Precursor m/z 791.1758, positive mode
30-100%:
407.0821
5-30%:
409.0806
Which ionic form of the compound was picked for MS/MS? [2M+Na]+. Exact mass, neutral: 384.0926. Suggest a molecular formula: C15H20N4O4S2. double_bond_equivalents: 8. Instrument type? Bruker timsTOF Pro 2. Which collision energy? 20 eV. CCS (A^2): 259.0.
